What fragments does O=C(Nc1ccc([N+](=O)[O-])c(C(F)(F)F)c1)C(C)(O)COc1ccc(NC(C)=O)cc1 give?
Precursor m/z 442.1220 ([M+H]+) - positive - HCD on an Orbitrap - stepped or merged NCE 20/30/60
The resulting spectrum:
masses = [80.049,108.044,109.052,110.060,120.081,130.065,134.060,148.076,150.055,151.063,152.071,166.087,187.032,188.071,190.087,206.082,207.038,208.097,400.112,442.123];
heights = [4,100,10,8,10,3,2,25,4,4,8,14,5,3,42,7,3,46,7,3];
label = ["C5H6N+","C6H6NO+","C6H7NO+","C6H8NO+","C8H10N+","C9H8N+","C8H8NO+","C9H10NO+","C8H8NO2+","C8H9NO2+","C8H10NO2+","C9H12NO2+","C7H5F2N2O2+","C11H10NO2+","C11H12NO2+","C11H12NO3+","C7H6F3N2O2+","C11H14NO3+","C17H17F3N3O5+","C19H19F3N3O6+"]
